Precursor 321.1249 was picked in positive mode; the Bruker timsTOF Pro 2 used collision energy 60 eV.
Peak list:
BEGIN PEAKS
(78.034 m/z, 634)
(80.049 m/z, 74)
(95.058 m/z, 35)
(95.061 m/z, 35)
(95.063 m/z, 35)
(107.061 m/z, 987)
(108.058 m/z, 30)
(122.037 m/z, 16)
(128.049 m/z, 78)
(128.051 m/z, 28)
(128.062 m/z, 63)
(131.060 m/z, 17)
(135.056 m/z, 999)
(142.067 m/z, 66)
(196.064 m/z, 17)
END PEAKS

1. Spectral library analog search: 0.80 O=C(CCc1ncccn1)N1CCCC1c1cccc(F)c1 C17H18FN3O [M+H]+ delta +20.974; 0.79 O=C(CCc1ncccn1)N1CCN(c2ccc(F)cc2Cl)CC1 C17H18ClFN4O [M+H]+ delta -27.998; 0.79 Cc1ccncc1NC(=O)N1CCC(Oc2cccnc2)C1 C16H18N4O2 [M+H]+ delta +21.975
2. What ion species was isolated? [M+Na]+
3. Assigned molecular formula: C14H22N2O3S
4. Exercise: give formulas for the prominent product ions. 135.056 C7H7N2O+; 107.061 C6H7N2+; 95.061 C5H7N2+; 78.034 C5H4N+
5. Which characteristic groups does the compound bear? sulfone; pyridine
6. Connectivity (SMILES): CC(C)CS(=O)(=O)CC(=O)n1ccccc1=NC(C)C
